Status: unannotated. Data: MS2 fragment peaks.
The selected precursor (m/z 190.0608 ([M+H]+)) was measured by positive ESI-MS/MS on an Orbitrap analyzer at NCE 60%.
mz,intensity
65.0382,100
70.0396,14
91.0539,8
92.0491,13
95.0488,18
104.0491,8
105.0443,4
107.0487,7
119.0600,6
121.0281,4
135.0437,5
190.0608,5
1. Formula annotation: C9H7N3O2
2. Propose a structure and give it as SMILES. O=C(O)c1ccc(-n2cncn2)cc1
